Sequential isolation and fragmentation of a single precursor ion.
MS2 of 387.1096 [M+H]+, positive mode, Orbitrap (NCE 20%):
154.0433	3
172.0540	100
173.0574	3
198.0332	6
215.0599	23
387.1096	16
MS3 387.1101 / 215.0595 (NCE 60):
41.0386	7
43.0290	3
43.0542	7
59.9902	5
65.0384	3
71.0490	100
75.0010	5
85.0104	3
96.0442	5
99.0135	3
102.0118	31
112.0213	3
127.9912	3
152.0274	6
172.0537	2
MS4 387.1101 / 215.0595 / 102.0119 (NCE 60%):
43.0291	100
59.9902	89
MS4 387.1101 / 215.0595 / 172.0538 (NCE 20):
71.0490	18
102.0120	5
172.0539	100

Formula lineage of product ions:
C16H18F3N4O2S+, minus C9H7F3 gives C7H11N4O2S+, minus C5H7NO2 gives C2H4N3S+
C16H18F3N4O2S+, minus C9H7F3 gives C7H11N4O2S+, minus CHNO gives C6H10N3OS+
{"formula": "C16H17F3N4O2S", "smiles": "CC(NC(=O)Nc1nnc(C2CCCO2)s1)c1cccc(C(F)(F)F)c1"}
